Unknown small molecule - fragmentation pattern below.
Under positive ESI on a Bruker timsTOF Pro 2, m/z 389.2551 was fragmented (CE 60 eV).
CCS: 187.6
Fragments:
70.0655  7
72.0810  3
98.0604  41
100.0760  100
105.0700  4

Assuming [M+H]+, subtracting the adduct gives 389.2551 - 1.0073 = 388.2478 Da for the neutral.
There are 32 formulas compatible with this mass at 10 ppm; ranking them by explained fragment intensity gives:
C21H32N4O3 +1.0 ppm, 100%
C19H29FN8 -5.4 ppm, 100%
C17H28N10O +7.9 ppm, 100%
C17H36N6S2 +9.1 ppm, 100%
C26H32N2O -9.4 ppm, 100%
Although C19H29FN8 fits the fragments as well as C21H32N4O3 does, the formula is C21H32N4O3 (+1.0 ppm, RDBE 8).
Identify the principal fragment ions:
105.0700 C8H9+, loss of C13H24N4O3
100.0760 C5H10NO+, loss of C16H23N3O2; methylene-morpholinium
98.0604 C5H8NO+, loss of C16H25N3O2
72.0810 C4H10N+, loss of C17H23N3O3
70.0655 C4H8N+, loss of C17H25N3O3
Verdict: CC(NC(=O)CCN1CCN(C(=O)CN2CCOCC2)CC1)c1ccccc1 (formula C21H32N4O3).
